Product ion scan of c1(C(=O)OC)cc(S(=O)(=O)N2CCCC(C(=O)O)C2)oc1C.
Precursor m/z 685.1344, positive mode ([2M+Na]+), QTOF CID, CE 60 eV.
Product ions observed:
354.063:100[C13H17NNaO7S+] 286.074:8[C12H16NO5S+] 314.069:8[C13H16NO6S+] 234.112:7 124.088:3
